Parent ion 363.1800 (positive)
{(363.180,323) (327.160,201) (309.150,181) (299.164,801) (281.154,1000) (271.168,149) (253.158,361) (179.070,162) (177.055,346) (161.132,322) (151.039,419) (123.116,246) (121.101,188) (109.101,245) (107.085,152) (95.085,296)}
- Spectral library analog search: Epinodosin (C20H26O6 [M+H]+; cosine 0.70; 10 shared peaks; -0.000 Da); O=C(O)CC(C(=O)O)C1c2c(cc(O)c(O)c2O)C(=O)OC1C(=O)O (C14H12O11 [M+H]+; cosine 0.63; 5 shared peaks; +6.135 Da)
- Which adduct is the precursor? [M+H]+
- What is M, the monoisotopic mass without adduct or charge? 362.1729
- Formulas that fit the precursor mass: C20H26O6 (-0.6 ppm), C15H29F3O4S (-3.2 ppm), C13H23FN6O5 (+3.7 ppm); 33 CHNOPSFCl formulas within 5 ppm
- Suggest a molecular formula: C20H26O6
- Assign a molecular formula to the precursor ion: C20H27O6+
- Fragment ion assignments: 299.164 C19H23O3+, 281.154 C19H21O2+, 151.039 C8H7O3+
- Which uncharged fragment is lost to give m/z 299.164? CH4O3
- Inferred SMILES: C=C1C(=O)C23C(=O)OC4CCC(C)(C)C5C(O)OCC45C2CCC1C3O
- Name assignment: Enmein, 13-deoxy-19-hydroxy-, (19R)-
- Which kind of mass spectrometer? Orbitrap ID-X
- Collision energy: NCE 30
